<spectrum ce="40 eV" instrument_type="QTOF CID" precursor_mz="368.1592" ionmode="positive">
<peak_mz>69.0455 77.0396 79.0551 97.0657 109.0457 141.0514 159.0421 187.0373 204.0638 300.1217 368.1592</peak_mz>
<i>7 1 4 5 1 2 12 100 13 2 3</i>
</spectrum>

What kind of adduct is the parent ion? [M+H]+
MolecularFormula: C18H20F3N3O2
Q: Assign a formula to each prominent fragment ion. 204.0638 C9H9F3NO+, 187.0373 C9H6F3O+, 159.0421 C8H6F3+, 97.0657 C6H9O+, 69.0455 C3H5N2+
How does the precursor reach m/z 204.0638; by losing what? C9H12N2O
Proposed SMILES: Cc1cc(C(F)(F)F)ccc1C(=O)NC1CC(Cn2ccnc2)CC1O
